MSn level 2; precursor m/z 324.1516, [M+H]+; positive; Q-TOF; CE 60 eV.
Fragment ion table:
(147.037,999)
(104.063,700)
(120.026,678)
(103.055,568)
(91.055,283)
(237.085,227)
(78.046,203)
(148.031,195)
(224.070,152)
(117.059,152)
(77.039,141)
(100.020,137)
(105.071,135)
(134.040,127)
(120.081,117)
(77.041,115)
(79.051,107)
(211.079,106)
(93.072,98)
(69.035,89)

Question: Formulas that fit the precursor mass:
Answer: C21H22ClN (+0.8 ppm), C19H18FN3O (+2.9 ppm), C9H22N7O4P (-8.6 ppm); 36 CHNOPSFCl formulas within 10 ppm
Question: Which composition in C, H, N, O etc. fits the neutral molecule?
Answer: C19H18FN3O
Question: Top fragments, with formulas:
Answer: 147.037 C8H4FN2+, 120.026 C7H3FN+, 77.039 C6H5+
Question: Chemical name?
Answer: 5-fluoro-2-[({4-[(2-oxopyrrolidin-1-yl)methyl]phenyl}methyl)amino]benzonitrile
Question: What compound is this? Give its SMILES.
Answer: N#Cc1cc(F)ccc1NCc1ccc(CN2CCCC2=O)cc1
